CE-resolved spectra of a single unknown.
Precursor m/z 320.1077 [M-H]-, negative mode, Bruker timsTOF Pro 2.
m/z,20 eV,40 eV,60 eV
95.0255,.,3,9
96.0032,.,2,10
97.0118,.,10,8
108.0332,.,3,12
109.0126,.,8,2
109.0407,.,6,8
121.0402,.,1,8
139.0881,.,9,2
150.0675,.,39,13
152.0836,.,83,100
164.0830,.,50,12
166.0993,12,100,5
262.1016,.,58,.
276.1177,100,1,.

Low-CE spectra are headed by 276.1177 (C14H18N3OS-); high-CE spectra are headed by 152.0836 (C7H10N3O-).
fragments: 276.1177 C14H18N3OS-; 262.1016 C13H16N3OS-; 166.0993 C8H12N3O-; 164.0830 C8H10N3O-; 152.0836 C7H10N3O-; 150.0675 C7H8N3O-; 108.0332 C5H4N2O-; 97.0118 C5H5S-
formula: C15H19N3O3S
smiles: Cc1noc(C2CCCN(Cc3cc(C(=O)O)sc3C)C2)n1
